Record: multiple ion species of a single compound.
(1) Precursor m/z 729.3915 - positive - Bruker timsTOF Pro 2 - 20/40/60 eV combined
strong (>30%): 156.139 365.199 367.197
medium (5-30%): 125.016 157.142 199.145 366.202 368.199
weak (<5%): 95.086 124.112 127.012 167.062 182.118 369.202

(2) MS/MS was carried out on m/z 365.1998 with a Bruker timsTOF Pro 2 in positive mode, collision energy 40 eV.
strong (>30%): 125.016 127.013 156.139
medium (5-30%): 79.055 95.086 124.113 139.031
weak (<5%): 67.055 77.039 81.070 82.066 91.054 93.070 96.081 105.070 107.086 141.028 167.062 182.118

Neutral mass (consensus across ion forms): 364.1921 from 729.3915 as [2M+H]+, 364.1925 from 365.1998 as [M+H]+
What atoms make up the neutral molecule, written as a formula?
C20H29ClN2O2
MS2 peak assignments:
from the [M+H]+ precursor, 156.139 C9H18NO+, 125.016 C7H6Cl+, 124.113 C8H14N+, 95.086 C7H11+, 79.055 C6H7+
Propose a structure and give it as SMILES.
COCC1(C2CCC2)CN(C(=O)NC(c2ccccc2Cl)C(C)C)C1
